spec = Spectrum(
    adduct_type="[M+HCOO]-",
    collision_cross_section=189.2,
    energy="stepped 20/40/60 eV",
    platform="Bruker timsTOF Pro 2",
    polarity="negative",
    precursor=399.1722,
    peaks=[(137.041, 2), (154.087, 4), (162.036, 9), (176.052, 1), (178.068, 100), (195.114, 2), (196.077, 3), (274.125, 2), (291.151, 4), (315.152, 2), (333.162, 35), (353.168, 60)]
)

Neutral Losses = CH2O2 (formic acid from the adduct) to 353.168
Formula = C18H24F2N2O3
Smiles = CC(CC(=O)NC(CC(N)=O)C1CCOCC1)c1ccc(F)cc1F
